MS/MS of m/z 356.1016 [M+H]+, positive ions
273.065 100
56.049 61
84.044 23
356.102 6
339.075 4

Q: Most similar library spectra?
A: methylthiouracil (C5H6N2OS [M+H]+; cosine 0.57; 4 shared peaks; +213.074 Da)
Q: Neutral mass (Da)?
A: 355.0944
Q: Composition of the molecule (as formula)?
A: C16H13F4N3O2
Q: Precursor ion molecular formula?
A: C16H14F4N3O2+
Q: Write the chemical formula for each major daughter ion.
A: 339.075 C16H11F4N2O2+, 273.065 C12H9F4N2O+, 84.044 C4H6NO+, 56.049 C3H6N+
Q: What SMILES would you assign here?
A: NC1(C(=O)Nc2ccc(Oc3ccc(C(F)(F)F)cn3)c(F)c2)CC1
Q: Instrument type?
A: Orbitrap ID-X
Q: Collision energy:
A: NCE 20
